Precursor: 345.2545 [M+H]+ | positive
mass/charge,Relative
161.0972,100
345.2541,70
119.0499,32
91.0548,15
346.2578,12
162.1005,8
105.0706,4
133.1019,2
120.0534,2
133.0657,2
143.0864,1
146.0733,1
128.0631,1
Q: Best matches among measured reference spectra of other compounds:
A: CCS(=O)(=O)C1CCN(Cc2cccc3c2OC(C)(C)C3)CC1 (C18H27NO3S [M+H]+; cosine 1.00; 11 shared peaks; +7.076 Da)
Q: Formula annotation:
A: C21H32N2O2
Q: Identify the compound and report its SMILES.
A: C1(C)(C)Cc2cccc(CN3CCCC(CNC(=O)C(C)C)C3)c2O1
Q: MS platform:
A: Bruker timsTOF Pro 2
Q: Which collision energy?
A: stepped 20/40/60 eV
Q: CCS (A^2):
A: 184.9
